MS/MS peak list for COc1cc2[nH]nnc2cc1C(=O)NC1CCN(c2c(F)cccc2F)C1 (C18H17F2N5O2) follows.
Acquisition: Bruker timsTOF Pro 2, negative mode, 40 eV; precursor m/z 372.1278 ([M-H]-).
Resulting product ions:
{357.106 ... 100 <C17H13F2N5O2->; 147.021 ... 42 <C7H3N2O2->; 215.058 ... 30 <C10H7N4O2->; 356.098 ... 28 <C17H12F2N5O2->; 265.080 ... 25; 216.066 ... 12; 340.102 ... 9 <C17H12F2N5O->; 148.030 ... 9; 329.098 ... 9; 229.073 ... 8 <C11H9N4O2->; 199.063 ... 8; 132.009 ... 7}
CCS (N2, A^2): 193.7
